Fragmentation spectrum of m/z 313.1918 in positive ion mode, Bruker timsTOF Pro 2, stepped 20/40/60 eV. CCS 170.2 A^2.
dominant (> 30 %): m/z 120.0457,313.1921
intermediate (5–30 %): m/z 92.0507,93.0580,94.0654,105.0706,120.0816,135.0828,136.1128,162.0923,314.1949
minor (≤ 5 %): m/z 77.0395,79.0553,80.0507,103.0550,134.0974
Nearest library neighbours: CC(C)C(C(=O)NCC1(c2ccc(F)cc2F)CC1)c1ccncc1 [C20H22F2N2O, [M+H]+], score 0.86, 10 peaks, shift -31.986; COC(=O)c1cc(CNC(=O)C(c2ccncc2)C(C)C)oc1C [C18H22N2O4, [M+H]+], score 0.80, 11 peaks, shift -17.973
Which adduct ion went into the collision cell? [M+H]+
Exact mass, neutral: 312.1838
Which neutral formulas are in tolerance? C19H24N2O2 (+2.4 ppm), C9H25FN8OS (-3.5 ppm), C12H21FN8O (+7.3 ppm), C13H29ClN2O4 (+9.4 ppm), C16H25F5 (-10.0 ppm); 26 CHNOPSFCl formulas within 10 ppm
Identify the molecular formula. C19H24N2O2
Proposed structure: COc1ccc(CCNC(=O)C(c2ccncc2)C(C)C)cc1
What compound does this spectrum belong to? N-[2-(4-methoxyphenyl)ethyl]-3-methyl-2-(pyridin-4-yl)butanamide
